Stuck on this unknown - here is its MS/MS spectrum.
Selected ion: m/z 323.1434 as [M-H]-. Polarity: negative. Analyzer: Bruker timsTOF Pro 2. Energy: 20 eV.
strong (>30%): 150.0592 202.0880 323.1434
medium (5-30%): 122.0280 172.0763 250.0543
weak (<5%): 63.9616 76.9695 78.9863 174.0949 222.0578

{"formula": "C16H24N2O3S", "smiles": "CCN(CC)S(=O)(=O)CC(=O)NC1CCc2ccccc2C1", "name": "2-(diethylsulfamoyl)-N-(1,2,3,4-tetrahydronaphthalen-2-yl)acetamide"}
